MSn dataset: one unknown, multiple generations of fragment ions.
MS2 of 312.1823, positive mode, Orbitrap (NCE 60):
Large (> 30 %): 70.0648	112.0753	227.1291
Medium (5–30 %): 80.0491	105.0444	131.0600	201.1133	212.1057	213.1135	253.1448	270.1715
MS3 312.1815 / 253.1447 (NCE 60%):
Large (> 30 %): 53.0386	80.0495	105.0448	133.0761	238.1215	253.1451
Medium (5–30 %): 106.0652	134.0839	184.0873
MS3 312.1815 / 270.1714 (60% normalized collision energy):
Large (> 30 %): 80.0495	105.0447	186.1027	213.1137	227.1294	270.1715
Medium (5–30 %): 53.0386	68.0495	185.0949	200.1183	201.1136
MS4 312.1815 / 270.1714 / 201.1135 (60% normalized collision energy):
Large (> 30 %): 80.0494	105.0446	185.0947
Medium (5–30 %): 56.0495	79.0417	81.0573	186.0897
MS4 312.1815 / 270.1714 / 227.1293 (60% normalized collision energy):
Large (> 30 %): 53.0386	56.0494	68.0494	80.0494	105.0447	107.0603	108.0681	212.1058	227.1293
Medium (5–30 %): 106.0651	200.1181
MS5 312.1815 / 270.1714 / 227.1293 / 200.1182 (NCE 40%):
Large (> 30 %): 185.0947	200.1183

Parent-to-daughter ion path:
C17H22N5O+, minus C2H5NO gives C15H17N4+
C17H22N5O+, minus C2H2O gives C15H20N5+, minus C4H7N gives C11H13N4+
C17H22N5O+, minus C2H2O gives C15H20N5+, minus C2H5N gives C13H15N4+, minus CHN gives C12H14N3+
{"adduct": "[M+H]+", "formula": "C17H21N5O", "smiles": "CCc1cc(N2CCN(C(C)=O)CC2)nc(-c2ccncc2)n1", "name": "1-{4-[6-ethyl-2-(pyridin-4-yl)pyrimidin-4-yl]piperazin-1-yl}ethan-1-one"}
